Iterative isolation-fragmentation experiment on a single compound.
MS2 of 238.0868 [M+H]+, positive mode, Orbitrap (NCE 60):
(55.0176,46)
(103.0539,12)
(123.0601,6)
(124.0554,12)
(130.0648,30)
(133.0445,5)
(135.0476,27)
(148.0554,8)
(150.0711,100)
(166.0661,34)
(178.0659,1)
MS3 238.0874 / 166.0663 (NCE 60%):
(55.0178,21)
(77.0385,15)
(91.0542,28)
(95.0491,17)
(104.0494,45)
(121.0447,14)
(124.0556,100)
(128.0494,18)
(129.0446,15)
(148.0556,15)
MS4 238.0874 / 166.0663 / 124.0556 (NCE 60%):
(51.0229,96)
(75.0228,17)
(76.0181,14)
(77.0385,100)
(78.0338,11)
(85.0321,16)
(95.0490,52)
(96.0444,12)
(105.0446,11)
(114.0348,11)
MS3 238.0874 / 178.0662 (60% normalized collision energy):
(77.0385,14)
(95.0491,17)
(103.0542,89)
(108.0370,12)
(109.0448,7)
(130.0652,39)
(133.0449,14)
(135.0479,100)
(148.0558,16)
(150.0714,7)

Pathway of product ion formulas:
C12H13FNO3+, minus C3H4O2 gives C9H9FNO+, minus C2H2O gives C7H7FN+
C12H13FNO3+, minus C2H4O2 gives C10H9FNO+
1. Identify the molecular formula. C12H12FNO3
2. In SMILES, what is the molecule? O=C(O)CCN1C(=O)CCc2cc(F)ccc21
